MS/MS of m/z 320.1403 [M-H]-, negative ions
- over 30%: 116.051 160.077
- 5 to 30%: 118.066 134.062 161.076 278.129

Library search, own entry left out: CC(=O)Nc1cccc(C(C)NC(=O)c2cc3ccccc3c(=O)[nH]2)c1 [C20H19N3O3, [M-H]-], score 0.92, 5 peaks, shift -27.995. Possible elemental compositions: C19H19N3O2 (-0.5 ppm), C12H19N9S (-2.6 ppm), C12H16FN9O (+4.3 ppm), C17H18F3N3 (+7.1 ppm); 34 CHNOPSFCl formulas within 10 ppm. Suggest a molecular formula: C19H19N3O2. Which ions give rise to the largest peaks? 160.077 C10H10NO-, 118.066 C8H8N-, 116.051 C8H6N-. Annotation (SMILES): CC(=O)Nc1cccc(C(C)NC(=O)c2cc3ccccc3[nH]2)c1. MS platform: Bruker timsTOF Pro 2. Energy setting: 40 eV. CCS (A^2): 180.8.
